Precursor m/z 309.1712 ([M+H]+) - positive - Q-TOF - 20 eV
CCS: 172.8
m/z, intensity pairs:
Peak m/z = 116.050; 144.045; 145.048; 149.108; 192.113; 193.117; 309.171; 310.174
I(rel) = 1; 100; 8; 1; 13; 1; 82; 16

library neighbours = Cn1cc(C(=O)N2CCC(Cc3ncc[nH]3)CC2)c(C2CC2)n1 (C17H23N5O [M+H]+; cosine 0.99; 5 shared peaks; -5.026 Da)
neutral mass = 308.1637
formula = C18H20N4O
groups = amide, benzene ring, indole, pyrrolidine, pyrazole
smiles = Cn1cc(CC2CCN(C(=O)c3cccc4[nH]ccc34)C2)cn1
